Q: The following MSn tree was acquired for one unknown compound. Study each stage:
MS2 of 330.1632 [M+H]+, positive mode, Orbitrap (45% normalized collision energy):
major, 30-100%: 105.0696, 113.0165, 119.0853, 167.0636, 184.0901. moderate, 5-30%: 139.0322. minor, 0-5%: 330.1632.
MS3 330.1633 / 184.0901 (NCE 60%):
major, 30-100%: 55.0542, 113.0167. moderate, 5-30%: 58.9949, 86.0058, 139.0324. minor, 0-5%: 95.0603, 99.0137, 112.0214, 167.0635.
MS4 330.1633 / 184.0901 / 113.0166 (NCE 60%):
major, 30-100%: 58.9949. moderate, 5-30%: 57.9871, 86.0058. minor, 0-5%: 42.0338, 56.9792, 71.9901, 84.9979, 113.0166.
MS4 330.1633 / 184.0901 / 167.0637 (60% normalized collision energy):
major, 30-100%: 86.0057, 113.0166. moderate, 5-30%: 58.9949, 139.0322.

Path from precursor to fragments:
C18H24N3OS+, minus C10H10O gives C8H14N3S+, minus C4H9N gives C4H5N2S+
C18H24N3OS+, minus C10H10O gives C8H14N3S+, minus H3N gives C8H11N2S+
{"formula": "C18H23N3OS", "smiles": "Cc1ccccc1CCC(=O)NC1CCN(c2nccs2)CC1"}
